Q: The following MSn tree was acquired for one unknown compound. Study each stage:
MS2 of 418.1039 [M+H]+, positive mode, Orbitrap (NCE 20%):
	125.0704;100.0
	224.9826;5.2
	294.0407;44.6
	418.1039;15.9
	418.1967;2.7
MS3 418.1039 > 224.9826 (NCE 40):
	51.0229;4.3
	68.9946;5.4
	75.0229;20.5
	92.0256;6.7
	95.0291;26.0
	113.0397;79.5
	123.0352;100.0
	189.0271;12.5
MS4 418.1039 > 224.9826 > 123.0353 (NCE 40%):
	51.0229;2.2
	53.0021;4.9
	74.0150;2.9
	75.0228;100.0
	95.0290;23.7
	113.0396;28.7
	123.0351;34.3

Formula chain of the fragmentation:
C17H19F3N3O4S+ -(C10H15N3O)-> C7H4F3O3S+
FORMULA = C17H18F3N3O4S
SMILES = Cc1cc(C)nc(OC2CCN(S(=O)(=O)c3ccc(OC(F)(F)F)cc3)C2)n1
